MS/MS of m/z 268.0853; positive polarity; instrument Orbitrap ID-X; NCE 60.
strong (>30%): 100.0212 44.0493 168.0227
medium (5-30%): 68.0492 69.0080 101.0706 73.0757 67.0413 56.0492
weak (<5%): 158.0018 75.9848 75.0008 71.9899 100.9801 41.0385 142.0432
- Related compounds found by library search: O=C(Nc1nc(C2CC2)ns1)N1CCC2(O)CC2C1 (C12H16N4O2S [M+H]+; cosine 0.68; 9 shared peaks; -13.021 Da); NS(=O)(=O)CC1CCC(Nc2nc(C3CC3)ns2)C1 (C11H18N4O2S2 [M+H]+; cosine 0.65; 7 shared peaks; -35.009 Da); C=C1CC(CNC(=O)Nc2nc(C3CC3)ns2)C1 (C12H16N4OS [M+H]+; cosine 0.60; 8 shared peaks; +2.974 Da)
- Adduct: [M+H]+
- Neutral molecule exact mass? 267.0790
- Determine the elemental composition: C10H13N5O2S
- What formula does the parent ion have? C10H14N5O2S+
- What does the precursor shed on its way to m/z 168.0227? C4H8N2O
- What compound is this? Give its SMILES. O=C(Nc1nc(C2CC2)ns1)NC1CCNC1=O
